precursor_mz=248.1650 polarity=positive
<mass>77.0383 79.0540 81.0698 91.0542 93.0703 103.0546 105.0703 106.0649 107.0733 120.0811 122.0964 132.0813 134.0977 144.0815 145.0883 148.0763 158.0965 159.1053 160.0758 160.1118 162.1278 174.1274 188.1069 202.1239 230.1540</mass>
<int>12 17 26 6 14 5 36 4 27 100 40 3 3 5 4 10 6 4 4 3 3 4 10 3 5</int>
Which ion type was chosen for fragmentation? [M+H]+. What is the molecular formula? C15H21NO2. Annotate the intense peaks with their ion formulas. 122.0964 C8H12N+, 120.0811 C8H10N+, 105.0703 C8H9+. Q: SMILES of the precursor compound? Cc1ccc(NC(=O)C2CCOC(C)C2)cc1C. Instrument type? Bruker timsTOF Pro 2. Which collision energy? 40 eV. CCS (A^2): 161.4.
